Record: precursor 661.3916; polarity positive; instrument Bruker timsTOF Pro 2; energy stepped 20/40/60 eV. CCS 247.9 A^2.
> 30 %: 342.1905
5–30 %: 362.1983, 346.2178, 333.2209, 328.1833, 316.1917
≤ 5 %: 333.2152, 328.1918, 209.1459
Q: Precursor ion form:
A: [2M+Na]+
Q: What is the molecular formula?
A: C16H25N5O2
Q: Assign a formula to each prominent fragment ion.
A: 342.1905 C16H25N5NaO2+
